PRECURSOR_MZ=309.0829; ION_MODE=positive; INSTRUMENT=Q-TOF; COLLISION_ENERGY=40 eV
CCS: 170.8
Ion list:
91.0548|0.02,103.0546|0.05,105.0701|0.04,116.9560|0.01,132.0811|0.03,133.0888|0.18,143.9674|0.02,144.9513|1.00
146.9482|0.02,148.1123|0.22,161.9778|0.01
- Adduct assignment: [M+H]+
- Molecular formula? C15H17ClN2OS
- Functional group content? amide, tertiary amine, benzene ring, thiophene, aryl chloride
- Canonical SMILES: CN(C)CC(NC(=O)c1sccc1Cl)c1ccccc1
- Proposed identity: 3-chloro-N-[2-(dimethylamino)-1-phenylethyl]thiophene-2-carboxamide
